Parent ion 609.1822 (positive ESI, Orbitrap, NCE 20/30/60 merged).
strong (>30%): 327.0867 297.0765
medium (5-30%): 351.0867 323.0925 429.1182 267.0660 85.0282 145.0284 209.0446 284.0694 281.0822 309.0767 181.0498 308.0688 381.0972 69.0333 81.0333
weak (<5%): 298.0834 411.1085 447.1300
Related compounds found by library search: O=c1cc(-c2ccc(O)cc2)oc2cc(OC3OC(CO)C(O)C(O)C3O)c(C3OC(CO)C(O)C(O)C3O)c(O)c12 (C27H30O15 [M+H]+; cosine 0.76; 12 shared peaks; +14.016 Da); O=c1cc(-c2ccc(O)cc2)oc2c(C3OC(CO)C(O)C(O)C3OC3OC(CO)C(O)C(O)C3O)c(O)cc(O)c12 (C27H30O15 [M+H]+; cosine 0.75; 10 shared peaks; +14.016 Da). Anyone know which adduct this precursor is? [M+H]+. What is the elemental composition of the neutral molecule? C28H32O15. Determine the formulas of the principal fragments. 429.1182 C22H21O9+, 351.0867 C20H15O6+, 327.0867 C18H15O6+, 323.0925 C19H15O5+, 297.0765 C17H13O5+. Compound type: Phenylpropanoids and polyketides > Flavonoids > Flavonoid glycosides. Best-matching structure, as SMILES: COc1cc2oc(-c3ccc(O)cc3)cc(=O)c2c(O)c1C1OC(CO)C(O)C(O)C1OC1OC(CO)C(O)C(O)C1O. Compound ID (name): Spinosin.
